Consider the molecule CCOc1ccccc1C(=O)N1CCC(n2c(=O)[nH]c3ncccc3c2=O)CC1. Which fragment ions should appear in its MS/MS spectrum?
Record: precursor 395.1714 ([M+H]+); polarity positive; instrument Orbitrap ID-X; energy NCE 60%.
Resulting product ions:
55.0176	5	C3H3O+
91.0539	9	C7H7+
93.0695	20	C7H9+
103.0539	12	C8H7+
121.0280	62	C7H5O2+
121.0644	100	C8H9O+
131.0488	21	C9H7O+
149.0593	14	C9H9O2+
